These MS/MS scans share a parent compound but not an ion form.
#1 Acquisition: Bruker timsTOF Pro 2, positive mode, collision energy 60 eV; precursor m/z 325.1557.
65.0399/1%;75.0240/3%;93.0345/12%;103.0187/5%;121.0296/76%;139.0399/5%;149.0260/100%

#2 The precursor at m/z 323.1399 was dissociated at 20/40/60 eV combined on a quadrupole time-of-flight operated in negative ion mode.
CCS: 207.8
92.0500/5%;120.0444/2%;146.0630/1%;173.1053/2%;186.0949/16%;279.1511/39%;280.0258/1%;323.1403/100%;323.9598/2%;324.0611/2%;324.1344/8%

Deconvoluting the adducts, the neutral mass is 324.1484 from 325.1557 as [M+H]+; 324.1472 from 323.1399 as [M-H]-.
Which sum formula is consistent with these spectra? C19H20N2O3
Interpreted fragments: from the [M+H]+ precursor, 121.0296 C7H5O2+; 103.0187 C7H3O+; 93.0345 C6H5O+
Assigned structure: O=C(O)c1ccc(C(=O)N2CCCC(Nc3ccccc3)C2)cc1
